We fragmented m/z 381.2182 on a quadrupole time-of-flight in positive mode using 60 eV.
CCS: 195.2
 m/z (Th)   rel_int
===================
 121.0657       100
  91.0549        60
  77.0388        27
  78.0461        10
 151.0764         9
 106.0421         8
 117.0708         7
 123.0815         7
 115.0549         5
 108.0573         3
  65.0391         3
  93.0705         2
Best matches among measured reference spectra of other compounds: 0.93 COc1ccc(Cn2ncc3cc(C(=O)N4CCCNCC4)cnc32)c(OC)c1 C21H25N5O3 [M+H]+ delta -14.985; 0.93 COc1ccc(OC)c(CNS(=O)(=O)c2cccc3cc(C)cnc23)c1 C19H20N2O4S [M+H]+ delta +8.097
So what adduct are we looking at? [M+H]+
What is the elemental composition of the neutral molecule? C23H28N2O3
What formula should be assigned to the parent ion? C23H29N2O3+
Which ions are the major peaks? 151.0764 C9H11O2+; 123.0815 C8H11O+; 121.0657 C8H9O+; 117.0708 C9H9+; 106.0421 C7H6O+; 91.0549 C7H7+; 78.0461 C6H6+; 77.0388 C6H5+
functional_groups: amide, methoxy, tertiary amine, benzene ring, piperazine
Structure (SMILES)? COc1ccc(OC)c(CN2CCN(C(=O)C3(c4ccccc4)CC3)CC2)c1
Exam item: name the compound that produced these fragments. 1-[(2,5-dimethoxyphenyl)methyl]-4-(1-phenylcyclopropanecarbonyl)piperazine
